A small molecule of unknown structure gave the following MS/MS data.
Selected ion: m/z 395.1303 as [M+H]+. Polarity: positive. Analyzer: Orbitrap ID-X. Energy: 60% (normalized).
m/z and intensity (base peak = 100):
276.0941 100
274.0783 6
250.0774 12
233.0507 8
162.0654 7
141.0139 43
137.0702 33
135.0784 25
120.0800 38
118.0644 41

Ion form [M+H]+; neutral M computed as 395.1303 - 1.0073 = 394.1230.
formula_candidates=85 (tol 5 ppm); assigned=C21H16F2N4O2; error=-2.8 ppm; rdbe=15
Assigned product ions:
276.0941 C14H12F2N3O+, loss of C7H5NO
274.0783 C14H10F2N3O+, loss of C7H7NO
162.0654 C8H8N3O+, loss of C13H9F2NO
135.0784 C7H9N3+, loss of C14H8F2NO2
120.0800 C8H10N+, loss of C13H7F2N3O2
118.0644 C8H8N+, loss of C13H9F2N3O2
Annotated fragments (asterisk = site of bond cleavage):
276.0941 *CCN(*)c1ccc(NC(=O)c2cc(F)cc(F)c2)cn1
274.0783 *CCN(*)c1ccc(NC(=O)c2cc(F)cc(F)c2)cn1
162.0654 *c1ccc(N2CCN(*)C2=O)nc1
120.0800 *CCN(*)c1ccccc1
The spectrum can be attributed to 3,5-DIFLUORO-N-[6-(2-OXO-3-PHENYLIMIDAZOLIDIN-1-YL)PYRIDIN-3-YL]BENZAMIDE, C21H16F2N4O2, O=C(Nc1ccc(N2CCN(c3ccccc3)C2=O)nc1)c1cc(F)cc(F)c1.
